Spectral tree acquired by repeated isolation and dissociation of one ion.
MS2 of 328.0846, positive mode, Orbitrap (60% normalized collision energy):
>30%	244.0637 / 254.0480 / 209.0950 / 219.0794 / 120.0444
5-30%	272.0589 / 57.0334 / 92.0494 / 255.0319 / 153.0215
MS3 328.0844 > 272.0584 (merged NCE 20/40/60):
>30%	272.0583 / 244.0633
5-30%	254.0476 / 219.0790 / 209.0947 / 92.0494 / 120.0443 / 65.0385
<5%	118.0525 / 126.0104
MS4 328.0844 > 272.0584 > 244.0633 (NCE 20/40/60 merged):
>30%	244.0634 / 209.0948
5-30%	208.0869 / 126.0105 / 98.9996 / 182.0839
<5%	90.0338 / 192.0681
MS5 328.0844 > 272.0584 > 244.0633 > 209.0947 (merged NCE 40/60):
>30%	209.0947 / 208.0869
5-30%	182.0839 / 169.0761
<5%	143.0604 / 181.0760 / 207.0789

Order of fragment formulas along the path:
C17H15ClN3O2+ -(C3H4O)-> C14H11ClN3O+ -(CO)-> C13H11ClN3+ -(Cl)-> C13H11N3+
ADDUCT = [M+H]+
FORMULA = C17H14ClN3O2
SMILES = CCC(=O)Nc1ccccc1-c1nc2cc(Cl)ccc2[nH]c1=O
